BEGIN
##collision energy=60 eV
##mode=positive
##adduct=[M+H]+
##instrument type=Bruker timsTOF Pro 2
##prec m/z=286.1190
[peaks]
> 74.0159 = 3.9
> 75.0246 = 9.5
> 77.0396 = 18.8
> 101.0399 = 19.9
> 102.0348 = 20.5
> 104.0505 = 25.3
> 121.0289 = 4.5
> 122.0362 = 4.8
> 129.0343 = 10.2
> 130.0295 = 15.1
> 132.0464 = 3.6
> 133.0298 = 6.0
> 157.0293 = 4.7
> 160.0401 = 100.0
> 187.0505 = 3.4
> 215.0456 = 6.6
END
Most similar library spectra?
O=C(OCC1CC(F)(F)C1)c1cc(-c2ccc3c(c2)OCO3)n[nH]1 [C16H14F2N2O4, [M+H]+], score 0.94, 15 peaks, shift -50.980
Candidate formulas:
C15H15N3O3 (+1.3 ppm), C9H21Cl2N5O (-2.1 ppm), C13H20NO4P (-4.5 ppm), C10H21FNO5P (-8.5 ppm); 30 CHNOPSFCl formulas within 10 ppm
Which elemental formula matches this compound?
C15H15N3O3
What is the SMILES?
O=C(c1cc(-c2ccc3c(c2)OCO3)n[nH]1)N1CCCC1
